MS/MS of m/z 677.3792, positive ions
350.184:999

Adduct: [2M+Na]+
Formula: C19H25N3O2
Instrument: Bruker timsTOF Pro 2
Collision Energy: 40 eV
Ccs: 278.6
